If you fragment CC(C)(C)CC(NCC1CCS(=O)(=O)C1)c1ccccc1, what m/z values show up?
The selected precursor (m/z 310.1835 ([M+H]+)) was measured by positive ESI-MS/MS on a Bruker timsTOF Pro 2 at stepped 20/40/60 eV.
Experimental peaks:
77.0389 (37, C6H5+), 79.0545 (45, C6H7+), 91.0549 (226, C7H7+), 103.0550 (40, C8H7+), 105.0707 (999, C8H9+), 133.0327 (86, C5H9O2S+), 150.0594 (233, C5H12NO2S+), 161.1335 (89, C12H17+)
